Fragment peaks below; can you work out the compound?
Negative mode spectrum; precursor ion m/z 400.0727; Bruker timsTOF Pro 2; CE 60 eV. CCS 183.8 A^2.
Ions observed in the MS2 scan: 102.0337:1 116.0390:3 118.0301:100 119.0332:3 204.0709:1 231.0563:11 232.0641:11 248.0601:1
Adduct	[M+HCOO]-
Formula	C16H13N5O3S
Smiles	c1(OCc2nnnn2-c2ccc(S(C)(=O)=O)cc2)cccc(C#N)c1
Name	3-{[1-(4-methanesulfonylphenyl)-1H-1,2,3,4-tetrazol-5-yl]methoxy}benzonitrile
